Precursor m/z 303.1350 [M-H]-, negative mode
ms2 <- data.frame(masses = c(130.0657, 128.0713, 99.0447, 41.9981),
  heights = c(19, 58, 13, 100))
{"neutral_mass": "304.1423", "candidate_formulas": "C16H20N2O4 (-0.1 ppm), C16H26ClFS (-1.6 ppm), C12H24F3O3P (+2.5 ppm), C13H21FN2O5 (-3.9 ppm), C17H16N6 (-4.5 ppm); 16 CHNOPSFCl formulas within 5 ppm", "formula": "C16H20N2O4", "precursor_ion": "C16H19N2O4-", "diagnostic_ions": "41.9981 = cyanate", "groups": "carboxylic acid; amide; benzene ring", "smiles": "Cc1cccc(C(=O)NCC(=O)NCC2(C(=O)O)CCC2)c1", "instrument": "Orbitrap ID-X", "collision_energy": "NCE 60%"}
